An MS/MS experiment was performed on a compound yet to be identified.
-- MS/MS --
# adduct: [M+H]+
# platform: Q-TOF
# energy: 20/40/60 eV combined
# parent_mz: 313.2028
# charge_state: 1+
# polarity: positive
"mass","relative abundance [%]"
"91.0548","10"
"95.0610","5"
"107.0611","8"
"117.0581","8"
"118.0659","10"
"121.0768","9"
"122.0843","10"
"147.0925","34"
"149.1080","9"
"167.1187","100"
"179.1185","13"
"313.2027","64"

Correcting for [M+H]+, the parent compound comes out at 313.2028 - 1.0073 = 312.1955 Da.
Within 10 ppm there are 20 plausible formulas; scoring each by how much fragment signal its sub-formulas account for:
C18H24N4O +1.6 ppm, 100%
C15H25FN4O2 -2.0 ppm, 100%
C8H22F2N10O +2.9 ppm, 80%
C16H29N2O2P -3.7 ppm, 100%
C15H28N4OS -9.2 ppm, 100%
Rather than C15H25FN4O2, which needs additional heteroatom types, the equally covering C18H24N4O is selected (+1.6 ppm, RDBE 9).
Here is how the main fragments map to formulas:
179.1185 C10H15N2O+, loss of C8H10N2
167.1187 C9H15N2O+, loss of C9H10N2
149.1080 C9H13N2+, loss of C9H12N2O
147.0925 C9H11N2+, loss of C9H14N2O
122.0843 C7H10N2+, loss of C11H15N2O
121.0768 C7H9N2+, loss of C11H16N2O
118.0659 C8H8N+, loss of C10H17N3O
Fragment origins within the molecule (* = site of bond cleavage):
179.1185 *CC1CCCOC1c1nccn1C
167.1187 *C1CCCOC1c1nccn1C
149.1080 *CNc1cccc(C2CC2)n1
147.0925 *CNc1cccc(C2CC2)n1
Identified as Cn1ccnc1C1OCCCC1CNc1cccc(C2CC2)n1 (molecular formula C18H24N4O).
